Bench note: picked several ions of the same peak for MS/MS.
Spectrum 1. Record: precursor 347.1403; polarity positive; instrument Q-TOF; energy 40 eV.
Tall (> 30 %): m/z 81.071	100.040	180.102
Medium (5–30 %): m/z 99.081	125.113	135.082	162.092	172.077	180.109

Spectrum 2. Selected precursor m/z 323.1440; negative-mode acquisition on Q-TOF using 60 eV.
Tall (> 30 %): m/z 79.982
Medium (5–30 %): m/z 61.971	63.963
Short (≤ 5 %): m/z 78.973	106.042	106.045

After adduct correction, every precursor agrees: 324.1511 from 347.1403 as [M+Na]+; 324.1513 from 323.1440 as [M-H]-.
- Neutral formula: C16H24N2O3S
- Fragmentation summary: from the [M-H]- precursor, 79.982 H2NO2S-; 78.973 HNO2S-; 63.963 O2S-; 61.971 NOS-
- Proposed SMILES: Cc1ccc(S(N)(=O)=O)c(C(=O)NC2CCC(C)(C)CC2)c1
